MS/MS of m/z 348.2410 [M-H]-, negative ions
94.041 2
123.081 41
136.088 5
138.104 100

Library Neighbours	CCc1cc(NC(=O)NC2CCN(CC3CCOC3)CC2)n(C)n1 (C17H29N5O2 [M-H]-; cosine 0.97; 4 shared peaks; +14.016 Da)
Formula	C18H31N5O2
Smiles	CCCc1cc(NC(=O)NC2CCN(CC3CCOC3)CC2)n(C)n1
Instrument	Bruker timsTOF Pro 2
Collision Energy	40 eV
Ccs	206.4
